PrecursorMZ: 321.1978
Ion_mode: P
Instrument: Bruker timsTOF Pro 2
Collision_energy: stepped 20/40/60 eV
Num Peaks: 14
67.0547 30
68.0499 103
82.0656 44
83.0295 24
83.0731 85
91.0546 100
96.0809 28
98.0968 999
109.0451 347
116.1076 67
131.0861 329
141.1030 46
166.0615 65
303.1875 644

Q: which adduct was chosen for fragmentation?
[M+H]+
Best-fit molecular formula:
C18H25FN2O2
2D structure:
CN(CC(O)C1CC1)C(=O)NCC1(c2ccc(F)cc2)CCC1
Best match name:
3-(2-cyclopropyl-2-hydroxyethyl)-1-{[1-(4-fluorophenyl)cyclobutyl]methyl}-3-methylurea
